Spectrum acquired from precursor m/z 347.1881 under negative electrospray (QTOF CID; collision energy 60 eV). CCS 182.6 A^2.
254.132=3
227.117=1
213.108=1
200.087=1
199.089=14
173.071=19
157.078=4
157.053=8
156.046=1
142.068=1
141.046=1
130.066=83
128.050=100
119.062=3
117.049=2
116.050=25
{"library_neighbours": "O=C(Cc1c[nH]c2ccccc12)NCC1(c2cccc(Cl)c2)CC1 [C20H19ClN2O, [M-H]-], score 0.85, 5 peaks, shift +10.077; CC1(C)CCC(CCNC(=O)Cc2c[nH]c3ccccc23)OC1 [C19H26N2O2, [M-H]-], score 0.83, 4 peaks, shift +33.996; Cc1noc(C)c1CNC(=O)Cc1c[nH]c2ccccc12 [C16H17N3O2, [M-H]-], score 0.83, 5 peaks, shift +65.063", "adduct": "[M-H]-", "formula": "C21H24N4O", "fragments": "199.089 C12H11N2O-, 173.071 C10H9N2O-, 157.078 C10H9N2-, 130.066 C9H8N-, 128.050 C9H6N-, 116.050 C8H6N-", "rdbe": "12", "smiles": "O=C(Cc1c[nH]c2ccccc12)NC1CCN(Cc2ccccn2)CC1"}
